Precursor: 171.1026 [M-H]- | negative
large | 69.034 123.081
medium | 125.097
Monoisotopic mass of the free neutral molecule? 172.1099. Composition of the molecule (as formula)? C9H16O3. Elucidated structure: CCC1CCC(O)(C(=O)O)CC1. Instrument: Orbitrap ID-X. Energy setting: 60% (normalized).
